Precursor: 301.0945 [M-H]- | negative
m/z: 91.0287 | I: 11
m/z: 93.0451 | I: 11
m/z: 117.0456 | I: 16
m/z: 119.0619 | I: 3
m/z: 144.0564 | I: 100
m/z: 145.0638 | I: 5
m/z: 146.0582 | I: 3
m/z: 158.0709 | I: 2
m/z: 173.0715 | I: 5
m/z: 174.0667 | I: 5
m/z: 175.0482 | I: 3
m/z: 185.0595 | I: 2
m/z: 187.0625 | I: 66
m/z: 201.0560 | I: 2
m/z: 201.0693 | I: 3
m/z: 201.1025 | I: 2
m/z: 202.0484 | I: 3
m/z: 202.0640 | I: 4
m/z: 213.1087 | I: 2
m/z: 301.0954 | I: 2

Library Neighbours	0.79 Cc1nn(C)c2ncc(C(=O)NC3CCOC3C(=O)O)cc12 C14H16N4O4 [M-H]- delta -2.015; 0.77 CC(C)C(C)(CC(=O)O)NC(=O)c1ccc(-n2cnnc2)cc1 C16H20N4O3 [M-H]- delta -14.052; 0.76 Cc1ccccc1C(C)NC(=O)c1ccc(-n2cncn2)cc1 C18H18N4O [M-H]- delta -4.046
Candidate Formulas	C14H14N4O4 (+0.9 ppm), C12H22ClF2O2P (+1.2 ppm), C11H23FO4S2 (-1.3 ppm), C14H22O3S2 (+2.4 ppm); 46 CHNOPSFCl formulas within 10 ppm
Formula	C14H14N4O4
Fragments	187.0625 C9H7N4O-, 144.0564 C8H6N3-, 117.0456 C7H5N2-, 93.0451 C5H5N2-, 91.0287 C5H3N2-
Groups	carboxylic acid, amide, pyridine, pyrazole
Smiles	O=C(NC1CCOC1C(=O)O)c1cccc(-n2cccn2)n1
Name	rac-(2R,3S)-3-[6-(1H-pyrazol-1-yl)pyridine-2-amido]oxolane-2-carboxylic acid
Instrument	Bruker timsTOF Pro 2
Collision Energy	40 eV
Ccs	170.8
